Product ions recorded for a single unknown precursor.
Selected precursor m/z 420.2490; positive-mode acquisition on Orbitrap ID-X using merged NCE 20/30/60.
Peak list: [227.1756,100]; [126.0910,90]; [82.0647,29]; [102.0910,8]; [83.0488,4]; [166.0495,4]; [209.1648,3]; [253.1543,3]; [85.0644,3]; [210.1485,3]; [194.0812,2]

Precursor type [M+H]+; M(neutral) = 420.2490 - 1.0073 = 419.2417 Da.
A 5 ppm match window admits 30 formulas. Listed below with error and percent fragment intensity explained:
C22H33N3O5 -0.7 ppm, 100%
C16H34N7O4P +1.8 ppm, 100%
C15H33N9O3S -2.3 ppm, 100%
C15H30FN9O4 +3.0 ppm, 100%
Equal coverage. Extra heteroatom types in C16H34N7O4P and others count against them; C22H33N3O5 stands (-0.7 ppm, RDBE 8).
Peak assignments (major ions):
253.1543 C13H21N2O3+, loss of C9H13NO2
227.1756 C12H23N2O2+, loss of C10H11NO3
209.1648 C12H21N2O+, loss of C10H13NO4
166.0495 C8H8NO3+, loss of C14H26N2O2
126.0910 C7H12NO+, loss of C15H22N2O4
102.0910 C5H12NO+, loss of C17H22N2O4
83.0488 C5H7O+, loss of C17H27N3O4
82.0647 C5H8N+, loss of C17H26N2O5
Verdict: CCOC(=O)c1c(C)[nH]c(C(=O)N2CCC(CC(=O)NCC3CCCO3)CC2)c1C (formula C22H33N3O5).
